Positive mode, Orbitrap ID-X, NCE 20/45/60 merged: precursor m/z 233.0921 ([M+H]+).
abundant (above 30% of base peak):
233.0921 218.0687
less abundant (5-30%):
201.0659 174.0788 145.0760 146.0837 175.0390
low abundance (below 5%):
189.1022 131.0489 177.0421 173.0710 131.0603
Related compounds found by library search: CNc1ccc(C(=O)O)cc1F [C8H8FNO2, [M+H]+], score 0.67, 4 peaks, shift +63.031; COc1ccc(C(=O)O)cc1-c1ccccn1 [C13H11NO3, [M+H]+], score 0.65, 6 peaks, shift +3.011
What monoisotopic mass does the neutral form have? 232.0848
Candidate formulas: C12H12N2O3 (+0.1 ppm), C10H14F2N2S (+1.1 ppm), C7H13ClN6O (+3.8 ppm); 8 CHNOPSFCl formulas within 5 ppm
Neutral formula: C12H12N2O3
Neutral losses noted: CH3 (a methyl radical) to 218.0687, CH4O (methanol) to 201.0659
Compound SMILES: COc1ccc(C(=O)O)cc1-c1ccn(C)n1
